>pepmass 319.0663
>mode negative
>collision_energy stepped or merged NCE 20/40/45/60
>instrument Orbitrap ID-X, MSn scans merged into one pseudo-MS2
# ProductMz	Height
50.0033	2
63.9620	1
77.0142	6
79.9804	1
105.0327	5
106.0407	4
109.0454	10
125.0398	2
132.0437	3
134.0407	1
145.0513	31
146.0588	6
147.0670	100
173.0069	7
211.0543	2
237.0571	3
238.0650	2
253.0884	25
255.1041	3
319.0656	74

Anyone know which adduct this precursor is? [M-H]-
Formulas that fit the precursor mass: C18H18Cl2O (+0.3 ppm), C14H13FN4O2S (-2.3 ppm), C11H19F3O3S2 (+2.5 ppm), C8H18ClFN4O4S (+4.5 ppm); 35 CHNOPSFCl formulas within 5 ppm
Chemical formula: C14H13FN4O2S
Structure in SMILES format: Cc1nc2c(NS(=O)(=O)c3ccc(F)c(C)c3)cccn2n1
What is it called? 4-FLUORO-3-METHYL-N-{2-METHYL-[1,2,4]TRIAZOLO[1,5-A]PYRIDIN-8-YL}BENZENE-1-SULFONAMIDE
